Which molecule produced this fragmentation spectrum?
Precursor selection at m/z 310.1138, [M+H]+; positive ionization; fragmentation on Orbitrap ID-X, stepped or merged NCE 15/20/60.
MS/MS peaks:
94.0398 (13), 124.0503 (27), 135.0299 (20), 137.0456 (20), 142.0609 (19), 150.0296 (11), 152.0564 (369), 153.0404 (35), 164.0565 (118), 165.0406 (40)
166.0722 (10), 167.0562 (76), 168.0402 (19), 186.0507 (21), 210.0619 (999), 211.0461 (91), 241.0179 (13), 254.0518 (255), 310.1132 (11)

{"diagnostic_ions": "152.0564 = protonated guanine", "formula": "C12H15N5O5", "smiles": "CC(C)(C)OC(=O)Nc1nc(=O)c2ncn(CC(=O)O)c2[nH]1"}
